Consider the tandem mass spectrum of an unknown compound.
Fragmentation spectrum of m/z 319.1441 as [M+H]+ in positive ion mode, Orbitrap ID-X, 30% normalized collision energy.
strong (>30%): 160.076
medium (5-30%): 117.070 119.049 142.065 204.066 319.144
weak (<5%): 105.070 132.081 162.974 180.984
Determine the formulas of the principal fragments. 160.076 C10H10NO+, 142.065 C10H8N+, 117.070 C9H9+
Neutral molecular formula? C20H18N2O2
Which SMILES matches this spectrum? Cc1ccc(-c2cc(C(=O)N3CCc4ccccc4C3)no2)cc1
